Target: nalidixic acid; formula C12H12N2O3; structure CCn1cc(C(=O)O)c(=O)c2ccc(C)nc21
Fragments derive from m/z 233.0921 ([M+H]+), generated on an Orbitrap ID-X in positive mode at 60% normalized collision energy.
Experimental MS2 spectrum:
104.050 29
131.061 49 C8H7N2+
143.061 6 C9H7N2+
159.056 97 C9H7N2O+
187.051 38 C10H7N2O2+
205.061 100 C10H9N2O3+
233.093 4 C12H13N2O3+
